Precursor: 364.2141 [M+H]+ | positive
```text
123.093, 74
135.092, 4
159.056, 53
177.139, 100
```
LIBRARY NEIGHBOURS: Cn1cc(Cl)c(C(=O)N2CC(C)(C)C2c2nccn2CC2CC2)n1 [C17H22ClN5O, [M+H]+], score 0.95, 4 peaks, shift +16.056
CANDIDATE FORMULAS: C19H30N3O2P (-2.0 ppm), C21H25N5O (+2.5 ppm), C20H30ClN3O (-2.5 ppm); 31 CHNOPSFCl formulas within 10 ppm
FORMULA: C21H25N5O
PRECURSOR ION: C21H26N5O+
FRAGMENTS: 177.139 C11H17N2+; 159.056 C9H7N2O+; 123.093 C7H11N2+
SMILES: Cn1nc(C(=O)N2CC(C)(C)C2c2nccn2CC2CC2)c2ccccc21
INSTRUMENT: Bruker timsTOF Pro 2
COLLISION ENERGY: 40 eV
CCS: 267.5
